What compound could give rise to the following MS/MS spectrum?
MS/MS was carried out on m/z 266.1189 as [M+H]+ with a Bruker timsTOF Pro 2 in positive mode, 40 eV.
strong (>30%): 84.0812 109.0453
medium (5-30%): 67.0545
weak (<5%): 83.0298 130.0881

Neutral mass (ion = [M+H]+): 266.1189 - 1.0073 = 265.1116 Da.
Only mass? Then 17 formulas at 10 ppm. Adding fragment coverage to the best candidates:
C14H16FNO3 +0.8 ppm, 100%
C7H16FN7OS -1.8 ppm, 100%
C7H13F2N7O2 +6.6 ppm, 100%
C12H13F2N5 -8.6 ppm, 100%
Coverage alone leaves C14H16FNO3 and C12H13F2N5 tied. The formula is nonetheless C14H16FNO3 (+0.8 ppm, RDBE 7).
Product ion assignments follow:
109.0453 C7H6F+, loss of C7H11NO3; fluorobenzyl
84.0812 C5H10N+, loss of C9H7FO3
67.0545 C5H7+, loss of C9H10FNO3
Annotation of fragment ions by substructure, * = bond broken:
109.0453 *Cc1ccc(F)cc1
84.0812 *NC1(*)CCCC1
67.0545 *C1(*)CCCC1
Taken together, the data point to O=C(Cc1ccc(F)cc1)NC1(C(=O)O)CCCC1 (C14H16FNO3).
